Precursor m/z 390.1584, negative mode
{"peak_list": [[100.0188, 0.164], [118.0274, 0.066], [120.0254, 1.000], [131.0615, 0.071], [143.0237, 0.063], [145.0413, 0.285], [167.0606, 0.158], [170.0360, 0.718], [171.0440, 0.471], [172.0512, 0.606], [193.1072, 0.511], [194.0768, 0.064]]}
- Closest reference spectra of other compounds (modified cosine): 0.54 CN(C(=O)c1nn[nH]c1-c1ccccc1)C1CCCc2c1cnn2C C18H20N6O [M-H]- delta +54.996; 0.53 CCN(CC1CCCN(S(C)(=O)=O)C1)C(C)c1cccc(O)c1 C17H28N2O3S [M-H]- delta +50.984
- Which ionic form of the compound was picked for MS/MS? [M+HCOO]-
- Empirical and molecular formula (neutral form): C17H20FN5O2
- Which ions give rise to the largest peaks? 172.0512 C9H6N3O-, 170.0360 C9H4N3O-, 120.0254 C7H3FN-
- 2D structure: CC(C)c1noc(CCCNC(=O)NCc2ccc(C#N)cc2F)n1
- Instrument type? Bruker timsTOF Pro 2
- Collision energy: 40 eV
- Collision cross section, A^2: 199.9
